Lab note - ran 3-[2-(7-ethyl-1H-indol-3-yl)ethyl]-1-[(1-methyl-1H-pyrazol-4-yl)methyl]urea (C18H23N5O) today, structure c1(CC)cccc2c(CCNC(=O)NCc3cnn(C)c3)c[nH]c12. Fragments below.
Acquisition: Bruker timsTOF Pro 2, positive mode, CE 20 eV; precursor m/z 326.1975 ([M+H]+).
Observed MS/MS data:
# 5–30 %
201.140 / 244.145 [C14H18N3O+] / 266.166 / 309.172 [C18H21N4O+]
# > 30 %
83.061 [C4H7N2+] / 95.061 [C5H7N2+] / 172.113 [C12H14N+] / 215.118 [C13H15N2O+]
CCS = 171.9
